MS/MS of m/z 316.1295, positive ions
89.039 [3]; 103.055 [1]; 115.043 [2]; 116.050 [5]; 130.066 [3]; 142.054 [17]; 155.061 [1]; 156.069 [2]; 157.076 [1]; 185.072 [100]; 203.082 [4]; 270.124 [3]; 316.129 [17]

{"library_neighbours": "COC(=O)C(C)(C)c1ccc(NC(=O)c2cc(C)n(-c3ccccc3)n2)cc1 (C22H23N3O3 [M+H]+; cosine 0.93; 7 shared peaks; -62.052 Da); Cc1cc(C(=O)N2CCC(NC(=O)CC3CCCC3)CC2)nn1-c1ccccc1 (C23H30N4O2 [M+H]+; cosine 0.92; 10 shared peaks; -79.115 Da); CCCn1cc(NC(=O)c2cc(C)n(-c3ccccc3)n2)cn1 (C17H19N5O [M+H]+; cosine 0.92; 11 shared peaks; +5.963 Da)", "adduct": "[M+H]+", "candidate_formulas": "C8H19ClFN7O3 (+0.1 ppm), C16H17N3O4 (+1.0 ppm), C9H22FN5O2S2 (+7.4 ppm); 43 CHNOPSFCl formulas within 10 ppm", "formula": "C16H17N3O4", "fragments": "270.124 C15H16N3O2+, 185.072 C11H9N2O+, 142.054 C9H6N2+", "groups": "carboxylic acid, amide, benzene ring, morpholine, pyrazole", "smiles": "Cc1cc(C(=O)N2CCOC(C(=O)O)C2)nn1-c1ccccc1", "instrument": "Bruker timsTOF Pro 2", "collision_energy": "stepped 20/40/60 eV", "ccs": "171.2"}
